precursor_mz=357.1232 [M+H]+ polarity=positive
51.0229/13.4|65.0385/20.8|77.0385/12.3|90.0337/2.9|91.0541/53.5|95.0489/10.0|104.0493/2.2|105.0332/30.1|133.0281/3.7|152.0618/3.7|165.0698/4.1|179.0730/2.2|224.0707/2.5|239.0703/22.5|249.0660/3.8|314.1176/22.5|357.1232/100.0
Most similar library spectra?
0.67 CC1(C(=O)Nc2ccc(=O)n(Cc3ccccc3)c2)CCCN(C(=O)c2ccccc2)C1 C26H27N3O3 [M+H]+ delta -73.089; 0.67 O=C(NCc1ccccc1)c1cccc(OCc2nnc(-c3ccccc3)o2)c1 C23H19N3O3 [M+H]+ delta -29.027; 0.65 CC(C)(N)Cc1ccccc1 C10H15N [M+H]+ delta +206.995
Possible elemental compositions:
C22H16N2O3 (-0.5 ppm), C14H20N4O5S (+1.4 ppm), C10H19F2N6O4P (-4.0 ppm); 49 CHNOPSFCl formulas within 5 ppm
Deduce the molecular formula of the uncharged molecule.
C22H16N2O3
Functional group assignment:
ester; benzene ring
Proposed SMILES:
c1(C(=O)OCc2ccccc2)cccc(-c2nnc(-c3ccccc3)o2)c1
MS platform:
Orbitrap ID-X, MSn scans merged into one pseudo-MS2
CE:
merged NCE 20/40/45/60
